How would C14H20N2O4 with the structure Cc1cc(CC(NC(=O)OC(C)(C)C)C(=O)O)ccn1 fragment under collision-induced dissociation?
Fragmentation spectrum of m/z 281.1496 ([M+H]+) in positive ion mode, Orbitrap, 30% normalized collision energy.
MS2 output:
peaks <- data.frame(masses = c(107.0730, 108.0807, 120.0808, 164.0707, 181.0973, 225.0873),
  heights = c(5, 5, 3, 93, 26, 100),
  label = c("C7H9N+", "C7H10N+", "C8H10N+", "C9H10NO2+", "C9H13N2O2+", "C10H13N2O4+"))
